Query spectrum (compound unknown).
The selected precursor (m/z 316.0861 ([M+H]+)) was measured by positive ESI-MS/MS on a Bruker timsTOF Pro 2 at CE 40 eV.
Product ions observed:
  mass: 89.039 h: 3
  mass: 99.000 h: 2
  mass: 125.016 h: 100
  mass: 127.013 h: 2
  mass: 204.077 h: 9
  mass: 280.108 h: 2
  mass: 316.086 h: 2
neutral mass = 315.0775
precursor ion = C16H15ClN3O2+
fragments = 204.077 C10H10N3O2+, 125.016 C7H6Cl+, 89.039 C7H5+
formula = C16H14ClN3O2
rdbe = 11
groups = carboxylic acid; benzene ring; pyridine; pyrazole; aryl chloride
smiles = Cc1cc(C(=O)O)c2c(C)nn(Cc3ccccc3Cl)c2n1
